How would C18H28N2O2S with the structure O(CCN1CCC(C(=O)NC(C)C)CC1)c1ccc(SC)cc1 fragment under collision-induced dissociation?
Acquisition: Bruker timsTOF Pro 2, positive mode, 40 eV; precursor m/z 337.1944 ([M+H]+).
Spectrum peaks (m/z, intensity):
82.066 16 C5H8N+
83.074 14 C5H9N+
96.082 50 C6H10N+
110.097 25 C7H12N+
111.105 40 C7H13N+
114.092 13 C6H12NO+
120.058 10 C8H8O+
137.108 18 C8H13N2+
138.092 45 C8H12NO+
167.053 14 C9H11OS+
250.127 31 C14H20NOS+
278.122 100 C15H20NO2S+
Collision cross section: 188.7
